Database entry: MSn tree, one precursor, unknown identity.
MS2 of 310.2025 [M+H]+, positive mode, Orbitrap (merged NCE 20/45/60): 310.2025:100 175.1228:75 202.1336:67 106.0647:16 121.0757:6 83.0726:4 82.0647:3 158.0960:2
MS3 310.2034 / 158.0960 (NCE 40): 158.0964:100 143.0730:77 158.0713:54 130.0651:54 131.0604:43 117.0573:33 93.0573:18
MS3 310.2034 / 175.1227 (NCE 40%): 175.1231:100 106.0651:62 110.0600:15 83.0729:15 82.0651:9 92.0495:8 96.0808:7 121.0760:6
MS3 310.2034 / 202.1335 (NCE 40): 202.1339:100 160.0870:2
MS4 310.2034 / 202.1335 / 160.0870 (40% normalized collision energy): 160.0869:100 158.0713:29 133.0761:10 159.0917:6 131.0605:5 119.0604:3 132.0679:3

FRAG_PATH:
C18H24N5+, minus C7H12N4 gives C11H12N+
C18H24N5+, minus C7H9N3 gives C11H15N2+
C18H24N5+, minus C6H8N2 gives C12H16N3+, minus C3H6 gives C9H10N3+
Which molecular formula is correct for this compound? C18H23N5. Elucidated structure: c1ccnc(CN2CCCC(Nc3ncnc4c3CCC4)C2)c1. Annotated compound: N-{5H,6H,7H-CYCLOPENTA[D]PYRIMIDIN-4-YL}-1-[(PYRIDIN-2-YL)METHYL]PIPERIDIN-3-AMINE.
